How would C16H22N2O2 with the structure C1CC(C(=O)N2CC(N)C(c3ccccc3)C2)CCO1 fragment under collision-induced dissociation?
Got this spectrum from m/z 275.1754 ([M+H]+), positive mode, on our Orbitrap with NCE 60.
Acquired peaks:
tall | 43.018, 57.070, 67.054, 85.064, 129.069, 146.096
medium | 41.038, 55.054, 57.033, 59.060, 68.049, 91.054, 117.070, 128.062
short | 97.007, 105.069, 144.080, 163.123
